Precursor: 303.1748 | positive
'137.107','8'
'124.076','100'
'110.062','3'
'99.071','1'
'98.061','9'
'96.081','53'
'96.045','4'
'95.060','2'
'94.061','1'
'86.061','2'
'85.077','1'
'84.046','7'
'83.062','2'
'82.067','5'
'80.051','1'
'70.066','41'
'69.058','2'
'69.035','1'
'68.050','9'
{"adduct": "[M+H]+", "formula": "C14H26N2O3S", "diagnostic_ions": "70.066 = pyrrolinium (proline/pyrrolidine immonium)", "smiles": "C=CCN1CCC(N(C)S(=O)(=O)CCC(C)(C)C)C1=O", "instrument": "Bruker timsTOF Pro 2", "collision_energy": "60 eV"}
